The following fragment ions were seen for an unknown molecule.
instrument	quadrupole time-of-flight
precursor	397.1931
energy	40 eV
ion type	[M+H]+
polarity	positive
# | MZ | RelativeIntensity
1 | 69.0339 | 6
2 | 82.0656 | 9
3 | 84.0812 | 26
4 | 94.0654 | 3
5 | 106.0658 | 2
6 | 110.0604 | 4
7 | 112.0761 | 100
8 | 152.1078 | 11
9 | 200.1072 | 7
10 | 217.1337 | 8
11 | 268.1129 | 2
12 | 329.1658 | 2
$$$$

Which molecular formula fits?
C23H25FN2O3
Q: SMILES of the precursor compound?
O=C(Nc1cccc(COc2cccc(F)c2)c1)C1CCN(C(=O)C2CC2)CC1
Name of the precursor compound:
1-cyclopropanecarbonyl-N-{3-[(3-fluorophenoxy)methyl]phenyl}piperidine-4-carboxamide
